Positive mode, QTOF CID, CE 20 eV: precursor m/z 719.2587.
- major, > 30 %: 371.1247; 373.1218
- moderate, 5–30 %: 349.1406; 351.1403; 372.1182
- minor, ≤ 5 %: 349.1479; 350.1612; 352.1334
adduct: [2M+Na]+
formula: C17H21ClN4O2
